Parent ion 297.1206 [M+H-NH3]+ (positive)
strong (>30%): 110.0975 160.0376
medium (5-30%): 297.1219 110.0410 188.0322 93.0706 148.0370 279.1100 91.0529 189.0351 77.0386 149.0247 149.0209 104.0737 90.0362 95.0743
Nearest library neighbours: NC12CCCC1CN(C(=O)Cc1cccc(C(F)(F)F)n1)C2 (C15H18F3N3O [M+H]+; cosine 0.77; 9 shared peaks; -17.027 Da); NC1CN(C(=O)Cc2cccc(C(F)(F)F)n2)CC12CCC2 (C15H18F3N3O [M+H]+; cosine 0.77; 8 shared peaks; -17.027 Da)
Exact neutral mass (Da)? 313.1402
Formulas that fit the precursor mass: C15H18F3N3O (-1.0 ppm), C13H23F3NO2P (-6.3 ppm), C13H26ClFNO2P (+8.0 ppm), C13H20FN5OS (+8.3 ppm); 34 CHNOPSFCl formulas within 10 ppm
Which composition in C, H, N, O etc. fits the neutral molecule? C15H18F3N3O
Which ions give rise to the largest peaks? 279.1100 C15H14F3N2+; 188.0322 C8H5F3NO+; 160.0376 C7H5F3N+; 148.0370 C6H5F3N+; 110.0975 C7H12N+; 95.0743 C6H9N+; 91.0529 C7H7+; 77.0386 C6H5+
Compound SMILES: N(C(=O)Cc1cccc(C(F)(F)F)n1)C1CC(N)C12CCC2
Instrument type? Bruker timsTOF Pro 2
Which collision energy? 20/40/60 eV combined
Collision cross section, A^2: 161.4
